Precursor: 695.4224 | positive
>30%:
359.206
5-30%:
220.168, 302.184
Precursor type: [2M+Na]+. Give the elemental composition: C17H28N4O3. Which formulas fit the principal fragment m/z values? 359.206 C17H28N4NaO3+, 220.168 C12H23NNaO+. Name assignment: 2-(2-hydroxy-5-methylcyclohexyl)-N-[(4-methyl-1,2,5-oxadiazol-3-yl)methyl]piperidine-1-carboxamide. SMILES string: O=C(NCc1nonc1C)N1CCCCC1C1CC(C)CCC1O. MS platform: Bruker timsTOF Pro 2. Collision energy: 40 eV. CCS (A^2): 255.7.
